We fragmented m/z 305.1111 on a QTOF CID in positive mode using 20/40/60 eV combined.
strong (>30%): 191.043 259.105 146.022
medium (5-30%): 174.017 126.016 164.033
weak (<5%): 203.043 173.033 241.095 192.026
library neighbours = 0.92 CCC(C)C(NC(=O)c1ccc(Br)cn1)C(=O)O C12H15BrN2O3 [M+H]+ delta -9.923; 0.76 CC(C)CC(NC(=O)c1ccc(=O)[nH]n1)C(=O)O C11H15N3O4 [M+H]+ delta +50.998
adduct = [M+H]+
formula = C13H15F3N2O3
fragments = 259.105 C12H14F3N2O+; 203.043 C8H6F3N2O+; 191.043 C7H6F3N2O+; 174.017 C7H3F3NO+; 173.033 C7H4F3N2+; 146.022 C6H3F3N+
neutral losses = CH2O2 (formic acid (or H2O + CO)) to 259.105
rdbe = 6
groups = carboxylic acid, amide, pyridine, trifluoromethyl
smiles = CCC(C)C(NC(=O)c1ccc(C(F)(F)F)cn1)C(=O)O
